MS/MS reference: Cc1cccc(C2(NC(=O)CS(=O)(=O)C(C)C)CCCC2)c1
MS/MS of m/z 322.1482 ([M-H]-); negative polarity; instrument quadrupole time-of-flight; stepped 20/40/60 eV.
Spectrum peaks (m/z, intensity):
63.963: 8 | 78.986: 56 | 121.033: 63 | 216.139: 9 | 280.102: 5 | 322.148: 100
Collision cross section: 178.8
